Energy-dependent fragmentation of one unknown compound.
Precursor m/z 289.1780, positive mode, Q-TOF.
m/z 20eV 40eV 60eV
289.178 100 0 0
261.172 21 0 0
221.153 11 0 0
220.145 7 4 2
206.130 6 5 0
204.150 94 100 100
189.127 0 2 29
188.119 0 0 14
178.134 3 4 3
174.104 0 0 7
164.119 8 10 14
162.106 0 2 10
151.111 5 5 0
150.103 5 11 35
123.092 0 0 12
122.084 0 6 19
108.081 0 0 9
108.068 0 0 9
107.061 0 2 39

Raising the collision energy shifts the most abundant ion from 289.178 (C14H21N6O+) to 204.150 (C12H18N3+).
adduct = [M+H]+
fragments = 204.150 C12H18N3+; 188.119 C11H14N3+; 164.119 C9H14N3+; 150.103 C8H12N3+; 123.092 C7H11N2+; 122.084 C7H10N2+; 107.061 C6H7N2+
formula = C14H20N6O
smiles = CCc1cc(N2CCC(O)(Cn3ccnn3)C2)nc(C)n1
